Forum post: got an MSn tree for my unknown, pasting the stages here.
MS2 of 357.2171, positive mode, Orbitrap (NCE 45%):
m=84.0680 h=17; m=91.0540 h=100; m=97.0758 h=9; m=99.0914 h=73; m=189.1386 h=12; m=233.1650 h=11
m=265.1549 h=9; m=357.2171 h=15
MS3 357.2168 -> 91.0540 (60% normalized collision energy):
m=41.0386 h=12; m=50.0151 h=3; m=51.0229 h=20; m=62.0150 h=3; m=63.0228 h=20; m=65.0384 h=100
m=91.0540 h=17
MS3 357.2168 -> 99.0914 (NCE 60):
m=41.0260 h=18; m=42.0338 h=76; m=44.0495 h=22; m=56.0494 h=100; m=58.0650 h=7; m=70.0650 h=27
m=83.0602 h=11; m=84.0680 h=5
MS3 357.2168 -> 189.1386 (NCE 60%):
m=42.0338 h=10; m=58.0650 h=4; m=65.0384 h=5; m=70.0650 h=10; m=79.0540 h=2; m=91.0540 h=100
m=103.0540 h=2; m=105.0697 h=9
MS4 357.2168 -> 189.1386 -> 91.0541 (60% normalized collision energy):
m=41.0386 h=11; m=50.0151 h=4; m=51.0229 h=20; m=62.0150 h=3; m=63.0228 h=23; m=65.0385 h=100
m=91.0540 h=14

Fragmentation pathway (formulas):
C21H29N2O3+ -(C14H22N2O3)-> C7H7+
C21H29N2O3+ -(C16H18O3)-> C5H11N2+
C21H29N2O3+ -(C9H12O3)-> C12H17N2+ -(C5H10N2)-> C7H7+
{"adduct": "[M+H]+", "formula": "C21H28N2O3", "smiles": "COc1cccc(OCC(O)CN2CCN(Cc3ccccc3)CC2)c1", "name": "1-(4-benzyl-1-piperazinyl)-3-(3-methoxyphenoxy)-2-propanol"}
